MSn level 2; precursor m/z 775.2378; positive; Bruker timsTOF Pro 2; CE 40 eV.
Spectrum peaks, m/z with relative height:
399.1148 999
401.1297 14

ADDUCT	[2M+Na]+
FORMULA	C16H19F3N2O5
